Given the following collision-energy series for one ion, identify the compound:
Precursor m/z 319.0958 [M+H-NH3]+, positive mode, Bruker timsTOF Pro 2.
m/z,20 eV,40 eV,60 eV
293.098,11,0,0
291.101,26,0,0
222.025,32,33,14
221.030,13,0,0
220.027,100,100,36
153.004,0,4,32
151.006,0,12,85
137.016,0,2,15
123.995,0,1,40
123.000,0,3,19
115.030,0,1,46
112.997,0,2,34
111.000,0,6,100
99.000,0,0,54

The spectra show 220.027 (C10H7ClN3O+) as the strongest signal at low energy, with 111.000 (C6H4Cl+) taking its place at high energy.
{"formula": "C15H18ClN5O2", "smiles": "Cc1nn(-c2cccc(Cl)c2)nc1C(=O)N(CC(N)=O)C(C)C"}
